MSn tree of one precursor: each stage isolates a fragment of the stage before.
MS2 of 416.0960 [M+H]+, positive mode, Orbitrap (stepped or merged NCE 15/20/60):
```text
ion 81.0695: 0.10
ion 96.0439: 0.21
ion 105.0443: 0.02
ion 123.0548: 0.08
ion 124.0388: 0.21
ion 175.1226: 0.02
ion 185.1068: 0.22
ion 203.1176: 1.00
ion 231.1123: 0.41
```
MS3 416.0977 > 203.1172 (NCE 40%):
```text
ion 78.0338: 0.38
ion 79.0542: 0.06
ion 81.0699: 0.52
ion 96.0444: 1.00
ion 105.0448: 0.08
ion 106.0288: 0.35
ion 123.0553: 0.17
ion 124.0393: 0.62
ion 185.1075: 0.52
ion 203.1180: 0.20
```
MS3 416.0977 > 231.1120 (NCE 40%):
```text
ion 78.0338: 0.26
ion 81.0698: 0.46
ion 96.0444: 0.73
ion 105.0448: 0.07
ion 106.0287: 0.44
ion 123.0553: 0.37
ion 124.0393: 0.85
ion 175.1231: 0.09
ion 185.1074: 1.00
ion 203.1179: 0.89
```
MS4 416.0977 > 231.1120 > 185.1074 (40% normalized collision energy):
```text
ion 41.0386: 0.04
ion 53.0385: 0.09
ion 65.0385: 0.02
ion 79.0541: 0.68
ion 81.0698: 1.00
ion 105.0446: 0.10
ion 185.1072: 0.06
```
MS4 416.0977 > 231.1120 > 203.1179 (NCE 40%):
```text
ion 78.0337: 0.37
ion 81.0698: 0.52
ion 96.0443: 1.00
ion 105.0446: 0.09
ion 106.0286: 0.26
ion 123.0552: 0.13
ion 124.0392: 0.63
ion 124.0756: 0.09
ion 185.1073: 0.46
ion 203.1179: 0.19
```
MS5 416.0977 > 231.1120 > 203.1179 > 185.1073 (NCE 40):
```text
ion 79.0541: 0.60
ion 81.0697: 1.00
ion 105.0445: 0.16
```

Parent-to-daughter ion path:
C20H23BrN3O2+ -(C8H8BrNO)-> C12H15N2O+
C20H23BrN3O2+ -(C7H8BrN)-> C13H15N2O2+ -(CH2O2)-> C12H13N2+
C20H23BrN3O2+ -(C7H8BrN)-> C13H15N2O2+ -(CO)-> C12H15N2O+ -(H2O)-> C12H13N2+
Question: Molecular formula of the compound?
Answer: C20H22BrN3O2
Question: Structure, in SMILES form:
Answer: Cc1ccc(NC(=O)C2(NC(=O)c3ccccn3)CCCCC2)cc1Br
